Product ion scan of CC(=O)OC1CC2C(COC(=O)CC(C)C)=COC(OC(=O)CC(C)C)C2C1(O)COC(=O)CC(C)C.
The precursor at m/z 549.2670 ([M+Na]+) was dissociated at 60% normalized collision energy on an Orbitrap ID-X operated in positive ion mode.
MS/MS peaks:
57.070 [0.20]
79.054 [0.10]
85.064 [0.06]
91.054 [0.05]
95.049 [0.04]
95.085 [0.02]
103.054 [0.06]
105.070 [1.00]
115.054 [0.03]
133.064 [0.30]
151.075 [0.07]
161.059 [0.12]
